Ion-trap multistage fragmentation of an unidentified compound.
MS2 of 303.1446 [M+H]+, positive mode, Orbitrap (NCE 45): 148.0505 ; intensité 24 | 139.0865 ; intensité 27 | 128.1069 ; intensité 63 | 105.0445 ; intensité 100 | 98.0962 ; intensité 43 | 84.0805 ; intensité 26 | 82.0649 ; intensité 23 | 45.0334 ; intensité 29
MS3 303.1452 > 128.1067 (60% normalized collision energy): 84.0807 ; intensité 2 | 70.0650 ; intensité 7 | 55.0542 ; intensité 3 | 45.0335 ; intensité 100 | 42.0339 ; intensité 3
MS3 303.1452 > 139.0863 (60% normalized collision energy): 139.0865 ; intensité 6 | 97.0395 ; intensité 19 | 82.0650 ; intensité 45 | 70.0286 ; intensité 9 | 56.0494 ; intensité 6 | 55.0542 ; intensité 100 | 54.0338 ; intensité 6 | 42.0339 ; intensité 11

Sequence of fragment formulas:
C15H19N4O3+ -(C8H5N3O2)-> C7H14NO+
C15H19N4O3+ -(C8H8N2O2)-> C7H11N2O+
FORMULA: C15H18N4O3
SMILES: COCC(=O)N1CCCCC1c1nc(-c2cccnc2)no1
NAME: 2-METHOXY-1-{2-[3-(PYRIDIN-3-YL)-1,2,4-OXADIAZOL-5-YL]PIPERIDIN-1-YL}ETHAN-1-ONE
